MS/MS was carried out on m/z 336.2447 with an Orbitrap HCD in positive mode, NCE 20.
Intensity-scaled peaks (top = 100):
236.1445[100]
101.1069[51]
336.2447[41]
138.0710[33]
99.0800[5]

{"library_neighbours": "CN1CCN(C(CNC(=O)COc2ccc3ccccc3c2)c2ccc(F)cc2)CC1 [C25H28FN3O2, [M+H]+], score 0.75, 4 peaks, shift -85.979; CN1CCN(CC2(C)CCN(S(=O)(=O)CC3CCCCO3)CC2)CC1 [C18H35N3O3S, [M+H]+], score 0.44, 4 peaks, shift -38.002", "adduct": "[M+H]+", "formula": "C19H30FN3O", "fragments": "236.1445 C14H19FNO+, 138.0710 C8H9FN+, 101.1069 C5H13N2+", "smiles": "CN1CCN(C(CNC(=O)CC(C)(C)C)c2ccc(F)cc2)CC1"}
